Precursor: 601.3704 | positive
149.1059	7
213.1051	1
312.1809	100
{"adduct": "[2M+Na]+", "formula": "C15H23N5O", "precursor_ion": "C30H46N10NaO2+", "fragments": "149.1059 C7H14N2Na+", "rdbe": "7", "smiles": "Cc1cnc(CCNC(=O)N2CC(N)C3(CCC3)C2)cn1", "instrument": "Bruker timsTOF Pro 2", "collision_energy": "60 eV", "ccs": "251.8"}
